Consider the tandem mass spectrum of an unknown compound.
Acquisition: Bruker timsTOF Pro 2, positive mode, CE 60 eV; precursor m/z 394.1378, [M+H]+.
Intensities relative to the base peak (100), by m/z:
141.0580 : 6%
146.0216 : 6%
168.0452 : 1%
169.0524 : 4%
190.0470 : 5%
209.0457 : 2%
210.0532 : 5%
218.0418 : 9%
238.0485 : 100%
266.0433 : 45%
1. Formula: C19H18F3N3O3
2. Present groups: amide; lactam; benzene ring; pyridine; trifluoromethyl
3. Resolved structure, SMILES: O=C(c1ccc(Oc2ccc(C(F)(F)F)cn2)cc1)N1CCCNC(=O)C1C
